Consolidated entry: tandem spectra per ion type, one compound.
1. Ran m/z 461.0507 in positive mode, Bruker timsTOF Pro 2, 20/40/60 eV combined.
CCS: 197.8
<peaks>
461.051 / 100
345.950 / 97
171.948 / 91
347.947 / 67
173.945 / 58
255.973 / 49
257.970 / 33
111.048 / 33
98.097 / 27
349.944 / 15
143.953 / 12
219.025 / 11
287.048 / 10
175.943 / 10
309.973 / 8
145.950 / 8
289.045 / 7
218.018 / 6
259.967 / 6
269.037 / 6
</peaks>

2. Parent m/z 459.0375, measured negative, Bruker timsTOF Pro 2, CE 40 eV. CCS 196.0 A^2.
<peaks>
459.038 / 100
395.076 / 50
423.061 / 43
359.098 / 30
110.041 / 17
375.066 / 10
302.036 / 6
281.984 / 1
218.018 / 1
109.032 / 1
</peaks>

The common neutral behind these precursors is 460.0434 from 461.0507 as [M+H]+, 460.0448 from 459.0375 as [M-H]-.
FORMULA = C19H19Cl2FN2O4S
FRAGMENTS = from the [M+H]+ precursor, 345.950 C13H7Cl2FNO3S+; 309.973 C13H6ClFNO3S+; 98.097 C6H12N+
SMILES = CC1CN(C(=O)c2cc(S(=O)(=O)Nc3ccccc3F)c(Cl)cc2Cl)CC(C)O1
